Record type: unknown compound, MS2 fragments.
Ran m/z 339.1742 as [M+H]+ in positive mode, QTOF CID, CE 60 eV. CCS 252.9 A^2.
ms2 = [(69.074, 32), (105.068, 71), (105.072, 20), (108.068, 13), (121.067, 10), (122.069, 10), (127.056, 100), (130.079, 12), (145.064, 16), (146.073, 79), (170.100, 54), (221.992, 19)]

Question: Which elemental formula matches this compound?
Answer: C17H26N2O3S
Question: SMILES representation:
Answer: N(CC1(c2ccccc2OC)CC1)S(=O)(=O)N(C)C(C)C1CC1
